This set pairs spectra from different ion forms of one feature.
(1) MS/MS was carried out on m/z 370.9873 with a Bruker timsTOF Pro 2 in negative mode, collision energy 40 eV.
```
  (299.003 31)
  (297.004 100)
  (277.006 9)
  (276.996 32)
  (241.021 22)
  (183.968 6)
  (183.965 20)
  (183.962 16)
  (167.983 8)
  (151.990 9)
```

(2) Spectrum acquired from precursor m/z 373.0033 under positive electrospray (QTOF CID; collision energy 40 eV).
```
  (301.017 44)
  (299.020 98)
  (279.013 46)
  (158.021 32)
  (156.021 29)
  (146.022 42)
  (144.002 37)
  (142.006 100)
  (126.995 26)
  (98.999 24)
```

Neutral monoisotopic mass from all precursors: 371.9946 from 370.9873 as [M-H]-, 371.9960 from 373.0033 as [M+H]+.
1. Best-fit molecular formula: C15H8ClF3N2O2S
2. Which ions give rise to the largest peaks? from the [M-H]- precursor, 183.962 C7H3ClNOS-, 151.990 C7H3ClNO-
3. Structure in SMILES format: O=C(CSc1nc2cc(Cl)ccc2o1)Nc1ccc(F)c(F)c1F
